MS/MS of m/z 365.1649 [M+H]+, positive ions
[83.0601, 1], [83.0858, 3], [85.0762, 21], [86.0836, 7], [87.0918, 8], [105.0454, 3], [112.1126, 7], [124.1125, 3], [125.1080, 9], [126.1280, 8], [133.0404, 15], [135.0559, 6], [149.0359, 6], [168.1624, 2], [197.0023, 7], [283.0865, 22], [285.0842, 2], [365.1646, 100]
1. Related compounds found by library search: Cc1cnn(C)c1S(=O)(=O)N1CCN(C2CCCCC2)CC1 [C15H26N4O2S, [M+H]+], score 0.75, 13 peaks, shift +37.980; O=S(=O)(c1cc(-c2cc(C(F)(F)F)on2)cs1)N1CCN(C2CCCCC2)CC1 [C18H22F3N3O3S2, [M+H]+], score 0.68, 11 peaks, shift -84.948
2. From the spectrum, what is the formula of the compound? C17H24N4O3S
3. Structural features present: tertiary amine; sulfonamide; benzene ring; piperazine; imidazole
4. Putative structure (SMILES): c1(=O)[nH]c2ccc(S(=O)(=O)N3CCN(C4CCCCC4)CC3)cc2[nH]1
5. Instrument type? Bruker timsTOF Pro 2
6. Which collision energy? stepped 20/40/60 eV
7. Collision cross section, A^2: 189.6
